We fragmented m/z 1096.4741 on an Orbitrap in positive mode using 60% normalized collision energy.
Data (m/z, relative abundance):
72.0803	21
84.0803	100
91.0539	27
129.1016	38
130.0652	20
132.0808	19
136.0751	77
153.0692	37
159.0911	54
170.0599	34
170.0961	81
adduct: [M+H]+
neutral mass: 1095.4670
fragments: 170.0961 C12H12N+, 159.0911 C10H11N2+, 136.0751 C8H10NO+, 132.0808 C9H10N+, 130.0652 C9H8N+, 91.0539 C7H7+, 72.0803 C4H10N+
formula: C54H69N11O10S2
rdbe: 26
class: Amino acids, peptides, and analogues
groups: amide, lactam, phenol, alcohol, primary amine, benzene ring, indole
smiles: CC(C)C1NC(=O)C(CCCCN)NC(=O)C(Cc2c[nH]c3ccccc23)NC(=O)C(Cc2ccc(O)cc2)NC(=O)C(NC(=O)C(N)Cc2ccc3ccccc3c2)CSSCC(C(=O)NC(C(N)=O)C(C)O)NC1=O
name: Lanreotide
